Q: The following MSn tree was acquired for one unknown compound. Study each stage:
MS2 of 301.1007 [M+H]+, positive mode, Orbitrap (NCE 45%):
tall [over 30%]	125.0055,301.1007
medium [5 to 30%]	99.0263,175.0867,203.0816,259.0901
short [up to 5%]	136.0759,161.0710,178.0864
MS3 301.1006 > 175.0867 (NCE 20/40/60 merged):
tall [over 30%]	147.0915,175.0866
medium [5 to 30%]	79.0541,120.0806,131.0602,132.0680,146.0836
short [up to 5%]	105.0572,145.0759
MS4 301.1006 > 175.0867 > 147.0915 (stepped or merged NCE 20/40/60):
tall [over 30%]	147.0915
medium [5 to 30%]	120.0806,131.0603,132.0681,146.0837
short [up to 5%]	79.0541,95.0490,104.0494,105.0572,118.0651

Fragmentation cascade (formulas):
C16H17N2O2S+ -(C6H6OS)-> C10H11N2O+ -(CO)-> C9H11N2+
formula: C16H16N2O2S
smiles: Cc1ccsc1C(=O)Nc1ccc2c(c1)CCC(=O)N2C
